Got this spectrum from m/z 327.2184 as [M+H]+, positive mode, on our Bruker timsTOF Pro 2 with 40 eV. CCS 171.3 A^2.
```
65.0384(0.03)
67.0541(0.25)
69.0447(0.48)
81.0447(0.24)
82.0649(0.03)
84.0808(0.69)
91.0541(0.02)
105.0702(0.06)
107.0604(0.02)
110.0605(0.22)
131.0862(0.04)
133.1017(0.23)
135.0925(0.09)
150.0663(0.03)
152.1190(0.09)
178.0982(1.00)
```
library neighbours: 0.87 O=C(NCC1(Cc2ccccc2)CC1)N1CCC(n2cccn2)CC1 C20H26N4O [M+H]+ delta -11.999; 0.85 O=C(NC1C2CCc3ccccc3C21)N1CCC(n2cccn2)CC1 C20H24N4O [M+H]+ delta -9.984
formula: C19H26N4O
fragments: 178.0982 C9H12N3O+, 84.0808 C5H10N+, 69.0447 C3H5N2+
diagnostic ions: 84.0808 = tetrahydropyridinium (piperidine type)
groups: urea, benzene ring, piperidine, pyrazole
smiles: Cc1cccc(C)c1CCNC(=O)N1CCC(n2cccn2)CC1
name: N-[2-(2,6-dimethylphenyl)ethyl]-4-(1H-pyrazol-1-yl)piperidine-1-carboxamide
